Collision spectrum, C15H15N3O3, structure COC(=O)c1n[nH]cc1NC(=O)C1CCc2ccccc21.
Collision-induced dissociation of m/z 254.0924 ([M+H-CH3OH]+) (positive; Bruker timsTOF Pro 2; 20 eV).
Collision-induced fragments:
• peak 115.0531 / 1000 = C9H7+
• peak 117.0723 / 902
• peak 209.0713 / 862 = C13H9N2O+
• peak 143.0468 / 782
• peak 254.0922 / 708 = C14H12N3O2+
Collision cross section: 157.3
